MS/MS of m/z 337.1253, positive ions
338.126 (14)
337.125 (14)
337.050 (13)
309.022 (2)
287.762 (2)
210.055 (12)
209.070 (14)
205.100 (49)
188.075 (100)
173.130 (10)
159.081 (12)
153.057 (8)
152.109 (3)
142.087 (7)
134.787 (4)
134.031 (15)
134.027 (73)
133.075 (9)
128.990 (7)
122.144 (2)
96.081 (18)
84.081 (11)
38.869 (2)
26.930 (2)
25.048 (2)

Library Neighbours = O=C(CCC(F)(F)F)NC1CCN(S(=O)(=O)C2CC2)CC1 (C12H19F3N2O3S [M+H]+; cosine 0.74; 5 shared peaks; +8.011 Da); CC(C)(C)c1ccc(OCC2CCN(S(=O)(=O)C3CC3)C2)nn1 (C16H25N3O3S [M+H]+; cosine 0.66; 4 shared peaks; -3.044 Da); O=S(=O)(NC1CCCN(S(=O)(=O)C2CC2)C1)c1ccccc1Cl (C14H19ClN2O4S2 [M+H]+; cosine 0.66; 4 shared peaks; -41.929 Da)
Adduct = [M+H]+
Candidate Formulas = C13H24N2O4S2 (+0.8 ppm), C14H23ClFN2O2P (+3.1 ppm), C14H20N6S2 (-3.2 ppm); 72 CHNOPSFCl formulas within 10 ppm
Formula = C13H24N2O4S2
Precursor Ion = C13H25N2O4S2+
Fragments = 205.100 C8H17N2O2S+, 188.075 C8H14NO2S+, 134.027 C4H8NO2S+
Smiles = O=S(=O)(CC1CCC1)NC1CCCN(S(=O)(=O)C2CC2)C1
Instrument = Bruker timsTOF Pro 2
Collision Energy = 20/40/60 eV combined
Ccs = 182.0
